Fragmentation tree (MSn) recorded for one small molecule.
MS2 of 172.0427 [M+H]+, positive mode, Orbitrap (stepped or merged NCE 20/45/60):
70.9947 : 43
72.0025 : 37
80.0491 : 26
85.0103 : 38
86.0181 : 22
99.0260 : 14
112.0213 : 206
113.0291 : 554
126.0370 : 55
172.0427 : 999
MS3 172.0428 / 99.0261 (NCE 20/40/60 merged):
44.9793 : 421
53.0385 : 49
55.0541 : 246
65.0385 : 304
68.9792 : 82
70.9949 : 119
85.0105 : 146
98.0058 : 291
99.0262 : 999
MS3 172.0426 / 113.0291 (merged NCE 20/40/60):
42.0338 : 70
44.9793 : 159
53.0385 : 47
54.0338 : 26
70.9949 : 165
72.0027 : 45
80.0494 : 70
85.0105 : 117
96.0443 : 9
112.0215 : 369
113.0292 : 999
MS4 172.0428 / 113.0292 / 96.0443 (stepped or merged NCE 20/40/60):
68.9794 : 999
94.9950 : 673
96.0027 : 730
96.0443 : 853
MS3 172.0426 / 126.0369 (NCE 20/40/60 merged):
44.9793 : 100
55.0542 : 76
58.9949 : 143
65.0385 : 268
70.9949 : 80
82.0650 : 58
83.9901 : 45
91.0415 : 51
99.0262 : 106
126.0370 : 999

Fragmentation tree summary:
C7H10NO2S+, minus C2H3O2 gives C5H7NS+
C7H10NO2S+, minus CH2O2 gives C6H8NS+
Q: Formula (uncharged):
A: C7H9NO2S
Q: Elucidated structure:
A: Cc1ncsc1CCC(=O)O
